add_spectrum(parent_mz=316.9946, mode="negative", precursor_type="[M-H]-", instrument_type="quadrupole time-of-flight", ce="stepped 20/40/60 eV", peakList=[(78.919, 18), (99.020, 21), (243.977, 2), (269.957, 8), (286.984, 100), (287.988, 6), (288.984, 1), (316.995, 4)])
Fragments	286.984 C10H9BrFN2O2-, 269.957 C10H6BrFNO2-, 99.020 C3H3N2O2-, 78.919 Br-
Neutral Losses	CH2O (formaldehyde) to 286.984
Formula	C11H12BrFN2O3
Rdbe	6
Smiles	Cc1c(Br)cc(F)cc1C(=O)NC(CO)C(N)=O
